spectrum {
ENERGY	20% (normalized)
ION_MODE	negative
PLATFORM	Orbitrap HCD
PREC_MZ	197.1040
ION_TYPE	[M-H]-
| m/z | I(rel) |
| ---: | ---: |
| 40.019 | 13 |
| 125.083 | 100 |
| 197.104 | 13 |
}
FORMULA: C8H14N4O2
FRAGMENTS: 125.083 C5H9N4-
RDBE: 4
SMILES: CC(C(=O)O)n1nnnc1C(C)(C)C
NAME: 2-(5-tert-butyl-1H-1,2,3,4-tetrazol-1-yl)propanoic acid
